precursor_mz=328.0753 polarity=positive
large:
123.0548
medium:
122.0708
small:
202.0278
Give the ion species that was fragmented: [M+H]+
Which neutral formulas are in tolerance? C13H14FN3O4S (-2.7 ppm), C7H13F4N3O7 (-2.9 ppm), C13H20ClF2NS2 (-4.1 ppm); 41 CHNOPSFCl formulas within 5 ppm
Candidate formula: C13H14FN3O4S
Which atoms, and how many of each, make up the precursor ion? C13H15FN3O4S+
Mass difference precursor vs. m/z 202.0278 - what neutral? C7H7FO
Annotated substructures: methoxy; sulfonamide; benzene ring; aryl fluoride
Molecular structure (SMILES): COc1ccc(F)cc1S(=O)(=O)NCCn1ncccc1=O
Instrument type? Orbitrap ID-X
Collision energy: NCE 30%
